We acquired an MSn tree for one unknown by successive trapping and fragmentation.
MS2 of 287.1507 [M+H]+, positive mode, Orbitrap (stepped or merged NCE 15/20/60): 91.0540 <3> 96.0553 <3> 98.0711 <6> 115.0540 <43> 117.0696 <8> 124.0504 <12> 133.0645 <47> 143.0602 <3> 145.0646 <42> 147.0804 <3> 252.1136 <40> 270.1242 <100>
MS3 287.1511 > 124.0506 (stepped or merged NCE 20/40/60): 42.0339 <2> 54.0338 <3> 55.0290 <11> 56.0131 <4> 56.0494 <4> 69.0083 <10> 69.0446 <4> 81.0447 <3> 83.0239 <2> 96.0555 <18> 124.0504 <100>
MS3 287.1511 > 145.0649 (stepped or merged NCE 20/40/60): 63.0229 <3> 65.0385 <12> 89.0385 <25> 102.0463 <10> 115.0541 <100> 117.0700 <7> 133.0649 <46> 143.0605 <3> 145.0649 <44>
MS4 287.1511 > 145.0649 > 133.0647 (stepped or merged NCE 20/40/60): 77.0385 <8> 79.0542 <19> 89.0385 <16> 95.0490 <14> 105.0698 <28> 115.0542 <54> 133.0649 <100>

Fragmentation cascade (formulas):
C15H19N4O2+ -(C10H13NO)-> C5H6N3O+
C15H19N4O2+ -(C5H10N4O)-> C10H9O+ -(C)-> C9H9O+
1. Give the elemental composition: C15H18N4O2
2. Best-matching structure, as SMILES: COc1cccc2c1CCC2(N)C(=O)Nc1ccn(C)n1
